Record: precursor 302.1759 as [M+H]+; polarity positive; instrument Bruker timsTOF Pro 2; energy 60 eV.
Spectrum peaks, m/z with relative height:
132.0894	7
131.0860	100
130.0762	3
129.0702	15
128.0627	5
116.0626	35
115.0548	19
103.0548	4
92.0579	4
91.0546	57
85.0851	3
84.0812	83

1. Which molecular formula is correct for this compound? C18H23NO3
2. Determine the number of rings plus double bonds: 8
3. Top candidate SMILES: O=C(O)CC1CCCCN1C(=O)Cc1ccc2c(c1)CCC2
4. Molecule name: 2-{1-[2-(2,3-dihydro-1H-inden-5-yl)acetyl]piperidin-2-yl}acetic acid
